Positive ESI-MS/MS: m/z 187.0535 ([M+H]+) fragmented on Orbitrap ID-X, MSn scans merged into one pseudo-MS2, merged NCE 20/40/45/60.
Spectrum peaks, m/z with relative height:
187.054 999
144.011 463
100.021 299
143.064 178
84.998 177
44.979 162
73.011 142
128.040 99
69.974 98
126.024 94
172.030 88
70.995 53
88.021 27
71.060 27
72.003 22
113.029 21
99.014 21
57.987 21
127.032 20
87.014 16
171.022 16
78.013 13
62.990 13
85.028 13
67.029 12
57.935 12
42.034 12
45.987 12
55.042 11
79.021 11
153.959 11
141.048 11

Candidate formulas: C7H10N2O2S (-0.4 ppm), C5H4F2N6 (-1.8 ppm), C5H12FO4P (+2.7 ppm), C7H7F5 (-3.1 ppm), C15H6 (-3.9 ppm); 6 CHNOPSFCl formulas within 5 ppm. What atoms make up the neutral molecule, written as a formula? C7H10N2O2S. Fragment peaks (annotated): 144.011 C5H6NO2S+, 143.064 C6H11N2S+, 128.040 C5H8N2S+, 100.021 C4H6NS+, 84.998 C3H3NS+. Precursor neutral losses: CO2 (carbon dioxide) to 143.064. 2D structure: Cc1nc(N(C)C)sc1C(=O)O.
